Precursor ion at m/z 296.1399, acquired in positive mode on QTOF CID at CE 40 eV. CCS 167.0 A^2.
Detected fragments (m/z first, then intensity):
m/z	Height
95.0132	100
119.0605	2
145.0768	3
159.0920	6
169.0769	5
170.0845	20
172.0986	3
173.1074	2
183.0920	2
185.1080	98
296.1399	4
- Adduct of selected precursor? [M+H]+
- Neutral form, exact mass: 295.1321
- What's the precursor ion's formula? C17H18N3O2+
- Peak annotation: 185.1080 C12H13N2+; 172.0986 C11H12N2+; 170.0845 C11H10N2+; 169.0769 C11H9N2+; 159.0920 C10H11N2+; 145.0768 C9H9N2+; 95.0132 C5H3O2+
- Formula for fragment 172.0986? C11H12N2+
- What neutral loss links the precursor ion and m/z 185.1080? C5H5NO2
- Molecular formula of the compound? C17H17N3O2
- Determine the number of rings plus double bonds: 11
- Functional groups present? amide; benzene ring; piperidine; furan; imidazole
- Canonical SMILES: C1(c2nc3ccccc3[nH]2)CCCN(C(=O)c2ccoc2)C1
